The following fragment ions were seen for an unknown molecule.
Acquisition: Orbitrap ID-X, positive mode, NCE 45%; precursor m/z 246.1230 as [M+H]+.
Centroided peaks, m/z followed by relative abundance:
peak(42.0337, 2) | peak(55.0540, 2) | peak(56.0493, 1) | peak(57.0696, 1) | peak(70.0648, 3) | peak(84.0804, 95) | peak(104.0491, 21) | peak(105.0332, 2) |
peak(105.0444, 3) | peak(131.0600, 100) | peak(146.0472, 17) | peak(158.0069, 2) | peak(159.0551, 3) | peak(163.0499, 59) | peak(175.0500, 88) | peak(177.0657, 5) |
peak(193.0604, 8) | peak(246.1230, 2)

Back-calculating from [M+H]+, 246.1230 - 1.0073 yields a neutral mass of 245.1157 Da.
Got 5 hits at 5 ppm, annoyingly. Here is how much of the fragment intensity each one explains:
C8H16ClN7 +0.6 ppm, 30%
C8H15F4N3O +2.4 ppm, 25%
C13H15N3O2 -2.9 ppm, 98%
Top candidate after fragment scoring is C13H15N3O2 at -2.9 ppm with RDBE 8.
Annotated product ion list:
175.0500 C9H7N2O2+, loss of pyrrolidine (C4H9N)
163.0499 C8H7N2O2+, loss of C5H9N
146.0472 C8H6N2O+, loss of C5H10NO
131.0600 C8H7N2+, loss of C5H9NO2
84.0804 C5H10N+, loss of C8H6N2O2
Proposed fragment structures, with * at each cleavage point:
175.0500 *Cc1cn2cccc(C(=O)O)c2n1
163.0499 *c1cn2cccc(C(=O)O)c2n1
146.0472 *C(=O)c1cccn2cc(*)nc12
131.0600 *Cc1cn2cccc(*)c2n1
Record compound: 2-(pyrrolidin-1-ylmethyl)imidazo[1,2-a]pyridine-8-carboxylic acid [C13H15N3O2] O=C(O)c1cccn2cc(CN3CCCC3)nc12
